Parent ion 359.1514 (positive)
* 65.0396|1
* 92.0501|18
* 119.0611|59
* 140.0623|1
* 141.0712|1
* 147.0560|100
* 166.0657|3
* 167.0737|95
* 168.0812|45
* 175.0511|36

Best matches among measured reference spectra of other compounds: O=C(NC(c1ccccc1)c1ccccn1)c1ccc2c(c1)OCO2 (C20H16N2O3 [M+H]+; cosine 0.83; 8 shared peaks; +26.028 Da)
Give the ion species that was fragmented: [M+H]+
Formula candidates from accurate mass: C21H18N4O2 (+3.2 ppm), C13H28ClFN4S2 (+3.7 ppm), C16H24FN2O4P (-4.6 ppm), C13H28ClN2O5P (+4.7 ppm), C15H29Cl2FN2S (+8.0 ppm); 76 CHNOPSFCl formulas within 10 ppm
Neutral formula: C21H18N4O2
Precursor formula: C21H19N4O2+
Exercise: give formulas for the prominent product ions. 175.0511 C9H7N2O2+, 168.0812 C12H10N+, 167.0737 C12H9N+, 147.0560 C8H7N2O+, 119.0611 C7H7N2+
Resolved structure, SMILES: Cn1c(=O)[nH]c2cc(C(=O)NC(c3ccccc3)c3ccccn3)ccc21
MS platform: Bruker timsTOF Pro 2
Energy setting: 60 eV
